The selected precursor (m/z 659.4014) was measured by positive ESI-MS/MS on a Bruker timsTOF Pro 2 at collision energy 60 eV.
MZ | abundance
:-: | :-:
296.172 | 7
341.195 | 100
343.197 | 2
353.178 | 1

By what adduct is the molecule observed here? [2M+Na]+
Determine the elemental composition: C17H26N4O2
MS2 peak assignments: 341.195 C17H26N4NaO2+
